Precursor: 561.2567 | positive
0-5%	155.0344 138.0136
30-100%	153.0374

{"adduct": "[2M+H]+", "neutral_mass": "280.1245", "formula": "C14H20N2O2S", "rdbe": "6", "groups": "amide; lactam; thiophene", "smiles": "CCc1sc(C(=O)NC2CCNC(=O)CC2)cc1C", "instrument": "Bruker timsTOF Pro 2", "collision_energy": "60 eV", "ccs": "243.0"}
